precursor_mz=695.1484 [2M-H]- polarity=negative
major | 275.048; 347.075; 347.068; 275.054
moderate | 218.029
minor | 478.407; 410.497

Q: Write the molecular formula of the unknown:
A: C16H16N2O5S
Q: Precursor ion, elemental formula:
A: C32H31N4O10S2-
Q: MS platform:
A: Bruker timsTOF Pro 2
Q: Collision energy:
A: 40 eV
Q: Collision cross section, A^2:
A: 237.0
